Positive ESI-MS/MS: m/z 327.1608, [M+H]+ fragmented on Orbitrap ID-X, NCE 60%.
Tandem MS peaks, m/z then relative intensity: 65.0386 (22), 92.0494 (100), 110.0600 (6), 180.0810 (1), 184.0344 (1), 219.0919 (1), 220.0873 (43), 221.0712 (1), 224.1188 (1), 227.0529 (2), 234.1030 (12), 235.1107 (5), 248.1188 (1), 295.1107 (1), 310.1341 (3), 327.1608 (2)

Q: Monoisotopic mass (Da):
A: 326.1531
Q: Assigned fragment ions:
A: 310.1341 C21H16N3+, 235.1107 C15H13N3+, 234.1030 C15H12N3+, 220.0873 C14H10N3+, 92.0494 C6H6N+
Q: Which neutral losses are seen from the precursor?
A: H3N (ammonia) to 310.1341
Q: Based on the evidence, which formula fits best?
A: C21H18N4
Q: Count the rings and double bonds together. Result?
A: 15
Q: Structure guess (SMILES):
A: Cc1ccc2nc(NCc3cccnc3)nc(-c3ccccc3)c2c1
